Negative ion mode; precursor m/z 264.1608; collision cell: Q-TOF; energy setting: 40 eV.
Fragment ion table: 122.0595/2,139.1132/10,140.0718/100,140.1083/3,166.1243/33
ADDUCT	[M-H]-
FORMULA	C15H23NO3
SMILES	O=C(O)C1CC2CCC1N2C(=O)C1CCCCCC1
